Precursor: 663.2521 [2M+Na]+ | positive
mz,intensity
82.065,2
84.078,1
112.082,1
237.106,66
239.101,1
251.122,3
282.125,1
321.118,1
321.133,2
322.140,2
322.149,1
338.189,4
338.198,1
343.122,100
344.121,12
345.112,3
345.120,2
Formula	C15H20N4O2S
Smiles	Cc1nc(C2CCCN2CC(=O)NCCc2ccsc2)no1
Instrument	Bruker timsTOF Pro 2
Collision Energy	stepped 20/40/60 eV
Ccs	249.8
